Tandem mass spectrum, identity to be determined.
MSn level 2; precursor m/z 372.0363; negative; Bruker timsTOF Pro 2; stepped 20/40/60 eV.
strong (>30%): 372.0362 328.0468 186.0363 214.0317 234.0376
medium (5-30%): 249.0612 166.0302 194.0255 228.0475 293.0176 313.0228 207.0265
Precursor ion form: [M-H]-
Monoisotopic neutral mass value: 373.0432
Elemental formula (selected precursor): C15H12F2NO6S-
Which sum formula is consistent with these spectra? C15H13F2NO6S
Hydrogen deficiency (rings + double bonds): 9
Name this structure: 5-fluoro-2-(2-fluoro-4,5-dimethoxybenzenesulfonamido)benzoic acid
Any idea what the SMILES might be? COc1cc(F)c(S(=O)(=O)Nc2ccc(F)cc2C(=O)O)cc1OC
